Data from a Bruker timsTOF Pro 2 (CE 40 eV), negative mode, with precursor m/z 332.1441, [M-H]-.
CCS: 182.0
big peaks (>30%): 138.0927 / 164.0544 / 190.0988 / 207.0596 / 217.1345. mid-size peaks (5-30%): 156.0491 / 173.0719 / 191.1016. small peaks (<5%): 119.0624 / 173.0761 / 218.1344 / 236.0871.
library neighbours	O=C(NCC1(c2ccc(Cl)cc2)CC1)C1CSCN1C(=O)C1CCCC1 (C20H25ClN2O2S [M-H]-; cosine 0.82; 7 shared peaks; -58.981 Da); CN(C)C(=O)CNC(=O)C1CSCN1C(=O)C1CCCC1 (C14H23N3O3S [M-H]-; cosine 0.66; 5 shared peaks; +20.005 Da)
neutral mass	333.1511
formula	C17H23N3O2S
smiles	Cc1ccc(CNC(=O)C2CSCN2C(=O)C2CCCC2)cn1
name	3-cyclopentanecarbonyl-N-[(6-methylpyridin-3-yl)methyl]-1,3-thiazolidine-4-carboxamide
